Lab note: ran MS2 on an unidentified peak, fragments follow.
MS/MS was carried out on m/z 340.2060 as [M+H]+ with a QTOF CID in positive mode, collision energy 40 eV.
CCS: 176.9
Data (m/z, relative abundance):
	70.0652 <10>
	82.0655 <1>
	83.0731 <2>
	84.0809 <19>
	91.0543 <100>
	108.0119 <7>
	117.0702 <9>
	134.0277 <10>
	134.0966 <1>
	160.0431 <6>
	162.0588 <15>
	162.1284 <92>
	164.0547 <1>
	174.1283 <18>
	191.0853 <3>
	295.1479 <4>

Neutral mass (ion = [M+H]+): 340.2060 - 1.0073 = 339.1987 Da.
formula_candidates=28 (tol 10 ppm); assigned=C17H29N3O2S; error=+2.0 ppm; rdbe=5
Key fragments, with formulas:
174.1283 C12H16N+, loss of C5H14N2O2S
162.1284 C11H16N+, loss of C6H14N2O2S
162.0588 C6H12NO2S+, loss of C11H18N2
91.0543 C7H7+, loss of C10H23N3O2S; benzyl/tropylium
84.0809 C5H10N+, loss of C12H20N2O2S; tetrahydropyridinium (piperidine type)
Candidate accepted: CN(C)C(CNC1CCN(S(C)(=O)=O)CC1)Cc1ccccc1, C17H29N3O2S.
Similar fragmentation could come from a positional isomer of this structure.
